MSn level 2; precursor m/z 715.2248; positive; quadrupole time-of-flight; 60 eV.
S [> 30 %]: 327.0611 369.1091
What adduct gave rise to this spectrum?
[2M+Na]+
Top-ranked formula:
C12H21F3N2O4S
Ion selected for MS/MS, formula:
C24H42F6N4NaO8S2+
